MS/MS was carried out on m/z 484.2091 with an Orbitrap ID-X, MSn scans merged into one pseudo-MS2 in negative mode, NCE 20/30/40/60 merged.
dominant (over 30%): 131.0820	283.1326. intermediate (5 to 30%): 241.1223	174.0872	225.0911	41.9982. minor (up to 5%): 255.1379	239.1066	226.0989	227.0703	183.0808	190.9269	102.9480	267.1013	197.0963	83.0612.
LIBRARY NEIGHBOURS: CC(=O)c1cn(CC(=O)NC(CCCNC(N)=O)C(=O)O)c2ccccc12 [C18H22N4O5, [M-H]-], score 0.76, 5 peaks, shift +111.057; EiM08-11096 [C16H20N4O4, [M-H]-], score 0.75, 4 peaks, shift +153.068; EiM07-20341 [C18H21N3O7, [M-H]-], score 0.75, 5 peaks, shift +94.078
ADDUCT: [M-H]-
CANDIDATE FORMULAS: C15H35ClF3N7O3S (+0.2 ppm), C25H31N3O7 (+0.4 ppm), C27H36NO3PS (+2.1 ppm), C25H34ClF2NO4 (+4.0 ppm), C19H36ClN3O9 (+4.9 ppm); 106 CHNOPSFCl formulas within 5 ppm
FORMULA: C25H31N3O7
FRAGMENTS: 283.1326 C18H19O3-, 241.1223 C16H17O2-, 225.0911 C15H13O2-, 131.0820 C5H11N2O2-, 41.9982 CNO-
CLASS: Coumarins and derivatives
NAME: EiM07-29236
SMILES: Cc1c(CC(=O)NC(CCCNC(N)=O)C(=O)O)c(=O)oc2c(C)c3occ(C(C)(C)C)c3cc12
